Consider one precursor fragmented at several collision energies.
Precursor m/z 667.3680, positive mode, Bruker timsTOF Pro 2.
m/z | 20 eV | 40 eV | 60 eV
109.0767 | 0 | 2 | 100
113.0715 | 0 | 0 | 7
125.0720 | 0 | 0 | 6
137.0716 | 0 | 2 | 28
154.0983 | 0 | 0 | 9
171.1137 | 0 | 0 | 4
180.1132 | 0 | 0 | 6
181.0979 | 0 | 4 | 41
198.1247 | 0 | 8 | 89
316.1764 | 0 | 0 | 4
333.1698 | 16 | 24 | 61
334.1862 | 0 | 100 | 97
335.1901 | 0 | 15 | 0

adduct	[2M+H]+
formula	C16H23N5O3
smiles	CCn1cc(OC2COCC2NC(=O)Cc2c(C)n[nH]c2C)cn1
